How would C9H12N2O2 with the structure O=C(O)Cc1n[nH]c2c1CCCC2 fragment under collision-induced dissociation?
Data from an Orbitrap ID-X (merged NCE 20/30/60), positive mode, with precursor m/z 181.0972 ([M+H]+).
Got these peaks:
#MZ,Abundance
67.0540,6
80.0492,3
81.0696,6
91.0540,3
107.0601,21
108.0805,3
135.0914,100
181.0972,24
